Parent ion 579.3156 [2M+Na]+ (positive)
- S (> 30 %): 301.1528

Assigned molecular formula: C15H22N2O3
Ion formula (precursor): C30H44N4NaO6+
Instrument: Bruker timsTOF Pro 2
CE: stepped 20/40/60 eV
Collision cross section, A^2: 232.5
